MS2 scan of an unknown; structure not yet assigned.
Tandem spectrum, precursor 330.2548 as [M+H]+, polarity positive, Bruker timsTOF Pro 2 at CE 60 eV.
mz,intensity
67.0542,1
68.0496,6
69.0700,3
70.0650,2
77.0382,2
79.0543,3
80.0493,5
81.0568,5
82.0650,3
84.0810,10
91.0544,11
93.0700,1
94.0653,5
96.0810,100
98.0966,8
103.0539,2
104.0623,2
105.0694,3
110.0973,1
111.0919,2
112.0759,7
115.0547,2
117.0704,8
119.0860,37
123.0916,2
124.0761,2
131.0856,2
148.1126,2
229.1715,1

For [M+H]+ the neutral molecule weighs 330.2548 - 1.0073 = 329.2475.
With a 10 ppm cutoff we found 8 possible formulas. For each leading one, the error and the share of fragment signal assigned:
C17H32FN3O2 -1.0 ppm, 69%
C20H31N3O +2.5 ppm, 93%
C18H36NO2P -2.6 ppm, 66%
C13H28FN9 +7.1 ppm, 87%
The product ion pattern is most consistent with C20H31N3O (mass error +2.5 ppm, RDBE 7).
Taking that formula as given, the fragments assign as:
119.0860 C9H11+, loss of C11H21N3O
98.0966 C6H12N+, loss of C14H20N2O
96.0810 C6H10N+, loss of C14H22N2O
91.0544 C7H7+, loss of C13H25N3O; benzyl/tropylium
84.0810 C5H10N+, loss of C15H22N2O
Assign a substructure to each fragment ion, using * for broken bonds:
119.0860 *CCc1ccccc1C
91.0544 *c1ccccc1C
84.0810 *CN1CCCC1
It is N-[2-(2-methylphenyl)ethyl]-2-{2-[(pyrrolidin-1-yl)methyl]pyrrolidin-1-yl}acetamide, C20H31N3O; SMILES string Cc1ccccc1CCNC(=O)CN1CCCC1CN1CCCC1.
